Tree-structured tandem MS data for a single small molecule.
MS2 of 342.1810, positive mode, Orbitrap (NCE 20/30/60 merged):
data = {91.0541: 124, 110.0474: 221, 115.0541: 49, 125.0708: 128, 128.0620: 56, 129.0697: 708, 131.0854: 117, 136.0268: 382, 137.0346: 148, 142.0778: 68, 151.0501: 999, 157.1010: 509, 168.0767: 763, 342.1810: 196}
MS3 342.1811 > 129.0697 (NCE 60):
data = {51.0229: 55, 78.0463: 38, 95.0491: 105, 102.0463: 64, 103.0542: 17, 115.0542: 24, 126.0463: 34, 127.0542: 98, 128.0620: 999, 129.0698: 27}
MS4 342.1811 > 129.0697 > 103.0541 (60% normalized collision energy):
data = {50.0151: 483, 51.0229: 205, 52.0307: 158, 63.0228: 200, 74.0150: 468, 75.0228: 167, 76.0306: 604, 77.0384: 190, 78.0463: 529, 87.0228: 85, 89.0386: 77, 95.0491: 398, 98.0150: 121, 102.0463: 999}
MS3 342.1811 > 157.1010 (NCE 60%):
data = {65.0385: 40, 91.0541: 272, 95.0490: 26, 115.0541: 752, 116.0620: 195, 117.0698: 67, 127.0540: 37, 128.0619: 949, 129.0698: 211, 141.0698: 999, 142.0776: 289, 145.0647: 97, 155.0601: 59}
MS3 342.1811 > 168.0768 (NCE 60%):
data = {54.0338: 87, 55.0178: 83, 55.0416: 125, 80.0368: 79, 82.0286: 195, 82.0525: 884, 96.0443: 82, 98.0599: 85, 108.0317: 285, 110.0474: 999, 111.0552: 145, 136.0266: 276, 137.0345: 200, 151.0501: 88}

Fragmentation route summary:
C19H24N3O3+ -(C9H15N3O3)-> C10H9+ -(C2H2)-> C8H7+
C19H24N3O3+ -(C7H11N3O3)-> C12H13+
C19H24N3O3+ -(C12H14O)-> C7H10N3O2+
Adduct: [M+H]+
Formula: C19H23N3O3
Smiles: COc1ccc(NC(=O)NC(CC2CCOC2)c2ccccc2)cn1
